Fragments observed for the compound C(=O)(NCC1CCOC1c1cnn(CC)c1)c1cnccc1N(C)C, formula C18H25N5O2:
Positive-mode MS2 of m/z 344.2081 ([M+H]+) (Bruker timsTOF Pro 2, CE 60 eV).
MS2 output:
	m/z 78.034, Int. 11 = C5H4N+
	m/z 79.042, Int. 15 = C5H5N+
	m/z 80.050, Int. 13 = C5H6N+
	m/z 92.050, Int. 10 = C6H6N+
	m/z 93.057, Int. 10 = C6H7N+
	m/z 94.065, Int. 22 = C6H8N+
	m/z 107.061, Int. 100 = C6H7N2+
	m/z 109.077, Int. 11 = C6H9N2+
	m/z 119.061, Int. 11 = C7H7N2+
	m/z 121.077, Int. 48 = C7H9N2+
	m/z 133.076, Int. 13 = C8H9N2+
	m/z 149.072, Int. 60 = C8H9N2O+
	m/z 161.108, Int. 12 = C10H13N2+
